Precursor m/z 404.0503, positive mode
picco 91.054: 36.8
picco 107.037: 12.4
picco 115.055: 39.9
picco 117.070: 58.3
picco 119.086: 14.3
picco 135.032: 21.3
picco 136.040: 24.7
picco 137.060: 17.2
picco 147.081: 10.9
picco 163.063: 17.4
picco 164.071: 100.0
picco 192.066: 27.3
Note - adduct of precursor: [M+H]+
What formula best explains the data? C19H18BrNO4
Can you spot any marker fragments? 91.054 = benzyl/tropylium
Title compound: N-(7-bromo-2,3-dihydro-1,4-benzodioxin-6-yl)-2-(2,3-dihydro-1H-inden-5-yloxy)acetamide
SMILES: O=C(COc1ccc2c(c1)CCC2)Nc1cc2c(cc1Br)OCCO2
Which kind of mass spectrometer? Bruker timsTOF Pro 2
Energy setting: 60 eV
Collision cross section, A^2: 191.3
